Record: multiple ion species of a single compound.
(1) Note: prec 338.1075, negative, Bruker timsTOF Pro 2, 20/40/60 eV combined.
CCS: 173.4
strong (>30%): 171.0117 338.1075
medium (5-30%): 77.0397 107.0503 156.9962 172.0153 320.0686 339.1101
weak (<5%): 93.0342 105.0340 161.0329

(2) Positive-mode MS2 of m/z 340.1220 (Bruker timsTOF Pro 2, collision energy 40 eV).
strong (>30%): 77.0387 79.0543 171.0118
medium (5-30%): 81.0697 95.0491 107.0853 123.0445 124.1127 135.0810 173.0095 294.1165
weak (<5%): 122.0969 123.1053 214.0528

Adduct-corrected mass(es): 339.1148 from 338.1075 as [M-H]-; 339.1147 from 340.1220 as [M+H]+.
FORMULA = C16H21NO5S
FRAGMENTS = from the [M-H]- precursor, 171.0117 C7H7O3S-, 156.9962 C6H5O3S-, 107.0503 C7H7O-, 77.0397 C6H5-
NAME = (2S,3aS,7aS)-1-(2-methoxybenzenesulfonyl)-octahydro-1H-indole-2-carboxylic acid
SMILES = COc1ccccc1S(=O)(=O)N1C(C(=O)O)CC2CCCCC21
